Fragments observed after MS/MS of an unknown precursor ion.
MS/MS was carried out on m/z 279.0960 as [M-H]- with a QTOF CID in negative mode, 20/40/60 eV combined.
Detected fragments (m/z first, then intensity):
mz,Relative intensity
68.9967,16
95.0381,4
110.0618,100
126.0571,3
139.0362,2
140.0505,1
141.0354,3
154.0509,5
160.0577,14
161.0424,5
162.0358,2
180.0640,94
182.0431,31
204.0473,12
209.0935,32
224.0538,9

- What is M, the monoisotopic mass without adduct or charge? 280.1035
- What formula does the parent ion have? C11H14F3N2O3-
- Base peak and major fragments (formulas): 209.0935 C10H13N2O3-, 182.0431 C6H7F3NO2-, 95.0381 C5H5NO-, 68.9967 CF3-
- Propose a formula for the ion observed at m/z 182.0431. C6H7F3NO2-
- If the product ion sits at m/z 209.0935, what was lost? CHF3
- Which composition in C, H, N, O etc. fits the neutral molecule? C11H15F3N2O3
- In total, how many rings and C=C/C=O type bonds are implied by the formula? 4
- What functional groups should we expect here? amide, alcohol, trifluoromethyl
- Structural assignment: CCc1nocc1C(=O)NC(C)(C)C(O)C(F)(F)F
